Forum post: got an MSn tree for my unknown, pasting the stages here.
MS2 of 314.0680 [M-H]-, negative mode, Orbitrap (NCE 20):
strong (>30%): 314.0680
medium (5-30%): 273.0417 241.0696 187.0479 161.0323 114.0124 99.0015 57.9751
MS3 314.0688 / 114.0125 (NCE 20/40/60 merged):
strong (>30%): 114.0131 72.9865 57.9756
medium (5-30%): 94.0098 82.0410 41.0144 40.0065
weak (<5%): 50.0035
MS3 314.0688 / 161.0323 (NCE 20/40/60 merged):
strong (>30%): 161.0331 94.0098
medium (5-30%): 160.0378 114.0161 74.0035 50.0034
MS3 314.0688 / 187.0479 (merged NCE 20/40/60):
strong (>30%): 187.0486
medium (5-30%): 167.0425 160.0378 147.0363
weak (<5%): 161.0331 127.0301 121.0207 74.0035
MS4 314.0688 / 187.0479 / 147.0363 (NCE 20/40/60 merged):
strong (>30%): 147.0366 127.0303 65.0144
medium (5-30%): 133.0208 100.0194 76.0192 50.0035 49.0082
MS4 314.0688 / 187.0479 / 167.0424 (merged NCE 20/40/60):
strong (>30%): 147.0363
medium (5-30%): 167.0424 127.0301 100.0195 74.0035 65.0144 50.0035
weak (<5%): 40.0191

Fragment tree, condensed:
C12H11F3N5S-, minus C9H7F3N2 gives C3H4N3S-
C12H11F3N5S-, minus C6H7N3S gives C6H4F3N2-
C12H11F3N5S-, minus C4H5N3S gives C8H6F3N2-, minus F2H2 gives C8H4FN2-
C12H11F3N5S-, minus C4H5N3S gives C8H6F3N2-, minus FH gives C8H5F2N2-
FORMULA	C12H12F3N5S
SMILES	Cc1nnc(N2CC(Nc3ccc(C(F)(F)F)cn3)C2)s1
